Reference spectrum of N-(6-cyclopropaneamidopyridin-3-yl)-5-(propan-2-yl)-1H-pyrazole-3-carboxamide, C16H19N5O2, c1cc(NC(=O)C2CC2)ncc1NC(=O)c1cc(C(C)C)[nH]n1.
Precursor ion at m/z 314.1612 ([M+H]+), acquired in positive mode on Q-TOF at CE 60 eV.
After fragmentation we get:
strong (>30%): 110.072 [C5H8N3+] 136.051 [C6H6N3O+] 137.071 [C7H9N2O+]
medium (5-30%): 93.045 [C5H5N2+] 105.045 [C6H5N2+] 119.024 [C6H3N2O+] 122.048 132.056 [C7H6N3+] 159.066 [C8H7N4+] 187.063 [C9H7N4O+] 213.078 [C11H9N4O+] 230.105 [C11H12N5O+]
Collision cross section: 184.2
